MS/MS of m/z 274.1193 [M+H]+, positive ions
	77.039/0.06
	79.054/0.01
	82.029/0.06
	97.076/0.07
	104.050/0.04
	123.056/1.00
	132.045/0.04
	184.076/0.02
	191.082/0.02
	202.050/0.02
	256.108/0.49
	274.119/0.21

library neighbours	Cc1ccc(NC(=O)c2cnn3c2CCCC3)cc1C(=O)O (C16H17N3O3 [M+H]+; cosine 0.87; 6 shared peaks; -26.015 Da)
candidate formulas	C7H21ClN5O2P (-0.4 ppm), C11H16FN3O4 (-1.7 ppm), C14H15N3O3 (+2.5 ppm), C12H20NO4P (-3.6 ppm), C9H21F2N3S2 (-9.1 ppm); 25 CHNOPSFCl formulas within 10 ppm
formula	C14H15N3O3
fragments	256.108 C14H14N3O2+, 123.056 C6H7N2O+, 104.050 C7H6N+, 97.076 C5H9N2+, 77.039 C6H5+
neutral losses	H2O (water) to 256.108
diagnostic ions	77.039 = phenyl
groups	carboxylic acid; amide; benzene ring; pyrazole
smiles	Cc1ccc(NC(=O)c2cn(C)nc2C)cc1C(=O)O
instrument	Bruker timsTOF Pro 2
collision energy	20/40/60 eV combined
ccs	163.9
